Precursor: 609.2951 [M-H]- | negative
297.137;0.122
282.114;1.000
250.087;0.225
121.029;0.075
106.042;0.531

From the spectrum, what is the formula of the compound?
C37H42N2O6
Which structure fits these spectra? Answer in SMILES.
COc1cc2c(cc1OC)C(Cc1ccc(O)c(Oc3cc4c(cc3OC)CCN(C)C4Cc3ccc(O)cc3)c1)N(C)CC2
Compound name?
Liensinine
The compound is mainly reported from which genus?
Nelumbo
Instrument:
Orbitrap ID-X
CE:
NCE 45
